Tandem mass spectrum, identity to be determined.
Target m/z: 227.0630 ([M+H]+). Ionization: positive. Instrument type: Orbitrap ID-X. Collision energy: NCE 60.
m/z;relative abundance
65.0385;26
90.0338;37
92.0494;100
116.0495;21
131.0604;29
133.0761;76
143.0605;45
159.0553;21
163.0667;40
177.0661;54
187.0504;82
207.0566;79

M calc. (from [M+H]+): 227.0630 - 1.0073 = 226.0557 Da
5 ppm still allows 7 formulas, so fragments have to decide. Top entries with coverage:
C11H12FO2P -0.8 ppm, 17%
C10H8F2N2O2 +1.5 ppm, 87%
C12H12ClFO -1.5 ppm, 4%
C13H10N2S -3.3 ppm, 55%
C15H11Cl +3.5 ppm, 4%
The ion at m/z 207.0566 discriminates the candidates: C10H8F2N2O2 gives C10H8FN2O2+, while C13H10N2S offers no subformula.
Fragments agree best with C10H8F2N2O2, which has 7 rings plus double bonds and a +1.5 ppm error.
Breaking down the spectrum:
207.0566 C10H8FN2O2+, loss of hydrogen fluoride (FH)
187.0504 C10H7N2O2+, loss of F2H2
177.0661 C9H9N2O2+, loss of CF2
163.0667 C9H8FN2+, loss of CHFO2
143.0605 C9H7N2+, loss of CH2F2O2
133.0761 C8H9N2+, loss of C2F2O2
131.0604 C8H7N2+, loss of C2H2F2O2
Observed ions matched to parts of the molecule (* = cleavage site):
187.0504 *C(*)c1nc2cc(C(=O)O)ccc2n1C
177.0661 *c1nc2cc(C(=O)O)ccc2n1C
133.0761 *c1ccc2c(c1)nc(*)n2C
131.0604 *c1ccc2c(c1)nc(*)n2C
Assigned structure Cn1c(C(F)F)nc2cc(C(=O)O)ccc21; molecular formula C10H8F2N2O2.
